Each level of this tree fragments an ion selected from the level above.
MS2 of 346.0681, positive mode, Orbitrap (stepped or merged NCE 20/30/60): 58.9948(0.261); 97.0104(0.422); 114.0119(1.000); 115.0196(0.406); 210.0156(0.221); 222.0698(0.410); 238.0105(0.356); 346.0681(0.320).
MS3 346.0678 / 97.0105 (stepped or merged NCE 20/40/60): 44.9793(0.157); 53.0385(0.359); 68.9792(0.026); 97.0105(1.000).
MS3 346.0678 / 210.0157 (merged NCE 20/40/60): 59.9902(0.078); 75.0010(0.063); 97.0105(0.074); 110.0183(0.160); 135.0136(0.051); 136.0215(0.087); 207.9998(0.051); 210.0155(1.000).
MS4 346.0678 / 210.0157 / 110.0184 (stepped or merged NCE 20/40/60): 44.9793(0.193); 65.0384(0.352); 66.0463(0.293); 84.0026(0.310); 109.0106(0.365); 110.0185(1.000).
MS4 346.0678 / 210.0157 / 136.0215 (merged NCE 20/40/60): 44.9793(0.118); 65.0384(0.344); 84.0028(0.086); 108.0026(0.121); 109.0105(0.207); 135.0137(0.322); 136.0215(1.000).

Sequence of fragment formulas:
C16H16N3O2S2+, minus C11H11N3O2S gives C5H5S+
C16H16N3O2S2+, minus C8H8O2 gives C8H8N3S2+
1. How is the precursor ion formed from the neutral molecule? [M+H]+
2. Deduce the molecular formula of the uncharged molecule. C16H15N3O2S2
3. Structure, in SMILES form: c1(OCc2nnc(NC(=O)Cc3cccs3)s2)ccc(C)cc1
